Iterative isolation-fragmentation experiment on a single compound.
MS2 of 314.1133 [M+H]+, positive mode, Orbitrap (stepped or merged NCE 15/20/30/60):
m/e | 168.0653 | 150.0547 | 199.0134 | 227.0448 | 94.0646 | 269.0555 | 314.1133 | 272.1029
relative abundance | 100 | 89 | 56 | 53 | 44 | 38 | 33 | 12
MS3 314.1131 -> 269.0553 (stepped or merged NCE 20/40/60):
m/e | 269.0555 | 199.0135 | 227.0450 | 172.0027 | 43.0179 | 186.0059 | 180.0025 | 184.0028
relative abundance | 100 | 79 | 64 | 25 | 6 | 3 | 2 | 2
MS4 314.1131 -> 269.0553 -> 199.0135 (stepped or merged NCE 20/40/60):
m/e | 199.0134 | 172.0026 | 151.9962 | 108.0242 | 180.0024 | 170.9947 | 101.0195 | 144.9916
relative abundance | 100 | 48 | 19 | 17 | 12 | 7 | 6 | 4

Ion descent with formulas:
C16H16N3O4+ -(C2H7N)-> C14H9N2O4+
FORMULA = C16H15N3O4
SMILES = Cc1cc(C)c(C(=O)Nc2ccc3c(c2)NC(=O)CO3)c(=O)[nH]1
